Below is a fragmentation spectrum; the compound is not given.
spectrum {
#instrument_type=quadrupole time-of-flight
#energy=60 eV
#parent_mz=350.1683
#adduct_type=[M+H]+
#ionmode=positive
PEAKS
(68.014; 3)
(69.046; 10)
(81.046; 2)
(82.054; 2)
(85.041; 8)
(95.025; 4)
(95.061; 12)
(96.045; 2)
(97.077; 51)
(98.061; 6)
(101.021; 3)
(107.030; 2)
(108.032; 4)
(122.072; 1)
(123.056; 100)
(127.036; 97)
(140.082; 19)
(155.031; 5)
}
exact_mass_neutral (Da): 349.1602. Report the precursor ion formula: C18H22F2N3O2+. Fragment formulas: 155.031 C8H5F2O+; 140.082 C6H10N3O+; 127.036 C7H5F2+; 101.021 C5H3F2+; 97.077 C5H9N2+. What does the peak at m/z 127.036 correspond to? C7H5F2+. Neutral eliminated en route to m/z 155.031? C10H17N3O. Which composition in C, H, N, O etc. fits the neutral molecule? C18H21F2N3O2. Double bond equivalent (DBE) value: 9. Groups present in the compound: amide, benzene ring, pyrazole, aryl fluoride. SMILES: O1CC(NC(=O)c2cnn(CC(C)C)c2CC)c2c(F)cc(F)cc21.
